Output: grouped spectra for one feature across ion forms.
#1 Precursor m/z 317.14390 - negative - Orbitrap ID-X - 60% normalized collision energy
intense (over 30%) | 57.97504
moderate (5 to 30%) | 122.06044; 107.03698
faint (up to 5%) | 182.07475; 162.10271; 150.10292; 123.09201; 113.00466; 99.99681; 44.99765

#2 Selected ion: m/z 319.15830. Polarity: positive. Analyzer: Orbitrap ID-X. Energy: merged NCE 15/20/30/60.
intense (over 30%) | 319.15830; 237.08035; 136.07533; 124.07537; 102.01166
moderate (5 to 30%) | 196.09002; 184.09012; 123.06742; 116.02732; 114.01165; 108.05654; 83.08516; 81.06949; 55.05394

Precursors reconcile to 318.1512 from 317.14390 as [M-H]-, 318.1510 from 319.15830 as [M+H]+.
formula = C16H22N4OS
fragments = from the [M-H]- precursor, 122.06044 C7H8NO-
smiles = COc1cccc(NCc2n[nH]c(=S)n2C2CCCCC2)c1
